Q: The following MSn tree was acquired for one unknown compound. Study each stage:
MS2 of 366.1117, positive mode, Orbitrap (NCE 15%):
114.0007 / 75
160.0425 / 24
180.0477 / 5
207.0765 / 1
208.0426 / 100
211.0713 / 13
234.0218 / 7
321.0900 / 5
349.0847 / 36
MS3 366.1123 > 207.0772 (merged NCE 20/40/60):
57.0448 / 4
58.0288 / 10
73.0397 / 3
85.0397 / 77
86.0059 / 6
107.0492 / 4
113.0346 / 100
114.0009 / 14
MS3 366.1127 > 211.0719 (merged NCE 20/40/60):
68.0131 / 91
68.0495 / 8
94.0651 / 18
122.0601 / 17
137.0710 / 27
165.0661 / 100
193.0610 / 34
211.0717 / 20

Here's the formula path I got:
C16H20N3O5S+ -(C6H9NO2S)-> C10H11N2O3+
C16H20N3O5S+ -(C7H9NOS)-> C9H11N2O4+
adduct: [M+H]+
formula: C16H19N3O5S
class: Organoheterocyclic compounds > Lactams > Beta lactams
name: amoxicillin
smiles: CC1(C)SC2C(NC(=O)C(N)c3ccc(O)cc3)C(=O)N2C1C(=O)O
reported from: Podophyllum peltatum, Arundo donax
